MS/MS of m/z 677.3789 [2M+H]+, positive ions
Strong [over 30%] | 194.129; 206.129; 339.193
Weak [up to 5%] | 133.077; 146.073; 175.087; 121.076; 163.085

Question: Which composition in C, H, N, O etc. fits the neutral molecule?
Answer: C18H22N6O
Question: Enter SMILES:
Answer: Cc1ccnc(NCC2CCC(=O)N(C)C2c2cnn(C)c2)c1C#N
Question: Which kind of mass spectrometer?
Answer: Bruker timsTOF Pro 2
Question: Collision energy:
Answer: 40 eV
Question: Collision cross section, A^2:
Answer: 260.2
